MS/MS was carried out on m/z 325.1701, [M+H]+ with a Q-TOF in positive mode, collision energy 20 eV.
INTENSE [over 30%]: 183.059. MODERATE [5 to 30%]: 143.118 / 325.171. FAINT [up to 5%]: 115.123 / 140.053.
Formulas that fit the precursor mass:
C12H22F6N2O (-2.5 ppm), C15H24N4O2S (+2.5 ppm), C22H25Cl (-5.1 ppm), C18H26FO2P (-8.1 ppm), C10H22F2N8S (-8.6 ppm); 32 CHNOPSFCl formulas within 10 ppm
Assigned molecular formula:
C15H24N4O2S
What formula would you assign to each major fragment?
183.059 C8H11N2OS+, 143.118 C7H15N2O+
Determine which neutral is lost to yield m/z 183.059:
C7H14N2O
Which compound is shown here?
4-ethyl-N-[2-(5-methyl-1,3-thiazol-2-yl)propyl]-3-oxo-1,4-diazepane-1-carboxamide
Suggested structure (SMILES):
CCN1CCCN(C(=O)NCC(C)c2ncc(C)s2)CC1=O
